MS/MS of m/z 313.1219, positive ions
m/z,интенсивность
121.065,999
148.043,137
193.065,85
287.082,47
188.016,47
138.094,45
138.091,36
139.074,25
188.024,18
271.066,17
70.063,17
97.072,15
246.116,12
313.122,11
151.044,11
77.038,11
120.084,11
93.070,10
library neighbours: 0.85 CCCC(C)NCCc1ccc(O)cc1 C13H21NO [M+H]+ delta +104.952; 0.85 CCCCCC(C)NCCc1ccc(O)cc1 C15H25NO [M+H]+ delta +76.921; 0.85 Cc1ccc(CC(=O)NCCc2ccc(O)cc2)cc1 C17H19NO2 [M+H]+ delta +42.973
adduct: [M+H]+
candidate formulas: C14H20N2O4S (+0.8 ppm), C19H17FO3 (-5.0 ppm), C11H19ClF2N4O2 (-5.9 ppm), C20H15F3 (+6.5 ppm), C14H17FN2O5 (+7.9 ppm); 50 CHNOPSFCl formulas within 10 ppm
formula: C14H20N2O4S
smiles: S(C)(=O)(=O)N1CCCC1C(=O)NC1CCCc2occc21
name: 1-methanesulfonyl-N-(4,5,6,7-tetrahydro-1-benzofuran-4-yl)pyrrolidine-2-carboxamide
instrument: Bruker timsTOF Pro 2
collision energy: 20 eV
ccs: 167.6
